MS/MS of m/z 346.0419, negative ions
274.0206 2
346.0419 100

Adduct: [M-H]-
Formula: C16H14ClN3O2S
Precursor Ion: C16H13ClN3O2S-
Smiles: c1cc(Cl)ccc1Nc1ncnc2sc(C(=O)OCC)c(C)c12
Name: ethyl 4-(4-chloroanilino)-5-methylthieno[2,3-d]pyrimidine-6-carboxylate
Instrument: Orbitrap ID-X
Collision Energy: NCE 20
